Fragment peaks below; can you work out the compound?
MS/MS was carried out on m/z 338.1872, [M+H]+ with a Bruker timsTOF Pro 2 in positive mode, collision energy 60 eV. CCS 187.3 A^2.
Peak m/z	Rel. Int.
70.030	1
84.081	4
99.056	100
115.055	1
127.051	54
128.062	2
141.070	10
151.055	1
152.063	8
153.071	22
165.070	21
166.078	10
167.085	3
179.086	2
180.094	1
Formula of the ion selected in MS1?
C20H24N3O2+
Fragment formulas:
165.070 C13H9+, 153.071 C12H9+, 141.070 C11H9+, 127.051 C5H7N2O2+, 99.056 C4H7N2O+
Can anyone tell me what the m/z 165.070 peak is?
C13H9+
The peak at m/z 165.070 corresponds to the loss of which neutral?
C7H15N3O2
Anyone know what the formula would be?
C20H23N3O2
Enter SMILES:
c1cccc2c(C3CCN(CCN4C(=O)CNC4=O)CC3)cccc12
